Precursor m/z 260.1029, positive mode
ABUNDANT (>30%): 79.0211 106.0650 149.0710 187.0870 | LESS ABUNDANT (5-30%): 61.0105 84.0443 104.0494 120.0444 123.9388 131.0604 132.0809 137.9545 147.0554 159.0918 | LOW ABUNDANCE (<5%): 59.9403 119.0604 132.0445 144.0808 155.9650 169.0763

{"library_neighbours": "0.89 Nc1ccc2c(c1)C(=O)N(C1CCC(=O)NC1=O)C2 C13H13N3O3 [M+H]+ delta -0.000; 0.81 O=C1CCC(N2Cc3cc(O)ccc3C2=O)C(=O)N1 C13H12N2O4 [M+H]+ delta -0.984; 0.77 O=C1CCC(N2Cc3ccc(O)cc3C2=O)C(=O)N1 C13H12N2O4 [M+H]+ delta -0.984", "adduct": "[M+H]+", "neutral_mass": "259.0957", "candidate_formulas": "C13H13N3O3 (-0.3 ppm), C9H17F3NO2P (+2.8 ppm), C8H14ClN7O (+3.0 ppm), C7H19Cl2N5O (-4.0 ppm); 11 CHNOPSFCl formulas within 5 ppm", "formula": "C13H13N3O3", "fragments": "187.0870 C11H11N2O+; 159.0918 C10H11N2+; 149.0710 C8H9N2O+; 147.0554 C8H7N2O+; 131.0604 C8H7N2+; 120.0444 C7H6NO+; 106.0650 C7H8N+; 84.0443 C4H6NO+", "smiles": "Nc1cccc2c1CN(C1CCC(=O)NC1=O)C2=O", "name": "Lenalidomide", "instrument": "Orbitrap ID-X", "collision_energy": "NCE 60%"}
